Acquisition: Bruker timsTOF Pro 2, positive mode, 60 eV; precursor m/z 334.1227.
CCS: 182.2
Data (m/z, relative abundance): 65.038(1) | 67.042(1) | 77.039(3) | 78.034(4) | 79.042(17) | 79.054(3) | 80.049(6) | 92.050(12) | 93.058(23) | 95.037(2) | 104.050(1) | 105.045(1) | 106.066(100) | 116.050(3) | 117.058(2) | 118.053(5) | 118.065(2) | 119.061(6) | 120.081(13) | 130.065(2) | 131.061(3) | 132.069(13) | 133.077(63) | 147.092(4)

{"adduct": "[M+H]+", "neutral_mass": "333.1147", "precursor_ion": "C16H20N3O3S+", "fragments": "133.077 C8H9N2+; 106.066 C7H8N+; 93.058 C6H7N+", "formula": "C16H19N3O3S", "rdbe": "9", "groups": "sulfonamide, pyridine", "smiles": "CCOc1ccc(S(=O)(=O)N(Cc2cccnc2)C2CC2)cn1"}
